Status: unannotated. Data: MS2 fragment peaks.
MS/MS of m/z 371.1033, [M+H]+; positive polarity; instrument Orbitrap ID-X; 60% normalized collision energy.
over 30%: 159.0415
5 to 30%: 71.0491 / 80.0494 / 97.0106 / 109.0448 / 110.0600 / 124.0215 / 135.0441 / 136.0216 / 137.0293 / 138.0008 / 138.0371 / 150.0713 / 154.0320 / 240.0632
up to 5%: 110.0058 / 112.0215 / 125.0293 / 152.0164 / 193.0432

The [M+H]+ assignment implies a neutral mass of 371.1033 - 1.0073 = 370.0960 Da.
Elemental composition C17H17F3N2O2S (-0.7 ppm, RDBE 9), picked from 68 formulas within 5 ppm.
Assign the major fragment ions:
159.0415 C8H6F3+, loss of C9H12N2O2S
150.0713 C9H9FN+, loss of C8H9F2NO2S
138.0371 C7H8NS+, loss of C10H10F3NO2
137.0293 C7H7NS+, loss of C10H11F3NO2
136.0216 C7H6NS+, loss of C10H12F3NO2
109.0448 C7H6F+, loss of C10H12F2N2O2S
71.0491 C4H7O+, loss of C13H11F3N2OS
Fragment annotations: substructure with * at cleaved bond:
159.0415 *Cc1ccccc1C(F)(F)F
71.0491 *C1CCCO1
Record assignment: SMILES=C(F)(F)(F)c1ccccc1CN(C)C(=O)c1cnc(C2CCCO2)s1; formula=C17H17F3N2O2S
